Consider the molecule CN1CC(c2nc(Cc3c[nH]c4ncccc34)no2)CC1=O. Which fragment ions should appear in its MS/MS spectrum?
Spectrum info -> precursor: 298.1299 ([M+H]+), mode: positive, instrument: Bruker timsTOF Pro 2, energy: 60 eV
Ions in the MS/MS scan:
m/z 131.0608(999) | 104.0500(315) | 118.0530(144) | 133.0642(81) | 77.0391(76) | 78.0345(63) | 158.0718(48) | 156.0562(45) | 98.0606(42) | 146.0720(30) | 129.0451(25).
Ion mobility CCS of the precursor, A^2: 167.5
